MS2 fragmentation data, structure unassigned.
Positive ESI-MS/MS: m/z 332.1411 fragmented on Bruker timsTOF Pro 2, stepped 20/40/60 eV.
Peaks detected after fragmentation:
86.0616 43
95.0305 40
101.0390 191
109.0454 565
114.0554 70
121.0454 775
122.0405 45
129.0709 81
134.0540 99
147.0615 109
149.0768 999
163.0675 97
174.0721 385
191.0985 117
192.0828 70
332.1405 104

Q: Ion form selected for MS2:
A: [M+H]+
Q: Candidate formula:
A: C17H18FN3O3
Q: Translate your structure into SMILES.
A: NC(=O)C1CCC(c2nc(C3(c4ccc(F)cc4)CCC3)no2)O1
